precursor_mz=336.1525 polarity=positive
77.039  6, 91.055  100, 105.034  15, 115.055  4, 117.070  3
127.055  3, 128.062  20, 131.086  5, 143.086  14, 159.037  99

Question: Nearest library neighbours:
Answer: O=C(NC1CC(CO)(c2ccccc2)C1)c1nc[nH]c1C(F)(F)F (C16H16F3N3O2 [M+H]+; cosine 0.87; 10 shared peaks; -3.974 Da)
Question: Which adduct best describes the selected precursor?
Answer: [M+H]+
Question: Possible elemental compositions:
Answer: C17H19F2N3O2 (+2.1 ppm), C14H26ClN3O2S (+5.4 ppm), C12H19F6N3O (+5.9 ppm), C11H24ClF2N3O4 (+8.6 ppm); 45 CHNOPSFCl formulas within 10 ppm
Question: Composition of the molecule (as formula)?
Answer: C17H19F2N3O2
Question: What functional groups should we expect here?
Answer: amide; alcohol; benzene ring; pyrazole
Question: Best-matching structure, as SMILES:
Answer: Cn1nc(C(=O)NC2CC(CO)(c3ccccc3)C2)cc1C(F)F
Question: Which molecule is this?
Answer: 5-(difluoromethyl)-1-methyl-N-[(1r,3r)-3-(hydroxymethyl)-3-phenylcyclobutyl]-1H-pyrazole-3-carboxamide
Question: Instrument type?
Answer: Bruker timsTOF Pro 2
Question: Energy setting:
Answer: 40 eV
Question: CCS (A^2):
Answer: 177.1
